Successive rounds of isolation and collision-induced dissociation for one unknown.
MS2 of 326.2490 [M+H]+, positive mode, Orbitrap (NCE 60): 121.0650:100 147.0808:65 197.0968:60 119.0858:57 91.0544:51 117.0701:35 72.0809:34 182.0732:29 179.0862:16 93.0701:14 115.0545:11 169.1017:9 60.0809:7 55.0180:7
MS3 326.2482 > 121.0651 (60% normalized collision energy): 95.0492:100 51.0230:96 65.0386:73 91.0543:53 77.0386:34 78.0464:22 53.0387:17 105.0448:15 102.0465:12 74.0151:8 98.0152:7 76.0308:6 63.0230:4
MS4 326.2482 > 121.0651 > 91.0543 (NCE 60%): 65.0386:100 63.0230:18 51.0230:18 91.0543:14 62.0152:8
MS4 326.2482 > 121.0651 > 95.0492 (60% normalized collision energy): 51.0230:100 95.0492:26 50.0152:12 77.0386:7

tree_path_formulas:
C22H32NO+ -(C14H23N)-> C8H9O+ -(CH2O)-> C7H7+
C22H32NO+ -(C14H23N)-> C8H9O+ -(C2H2)-> C6H7O+
Neutral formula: C22H31NO. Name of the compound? tolterodine. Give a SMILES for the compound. CC(C)N(CCC(c1ccccc1)c1cc(C)ccc1O)C(C)C.
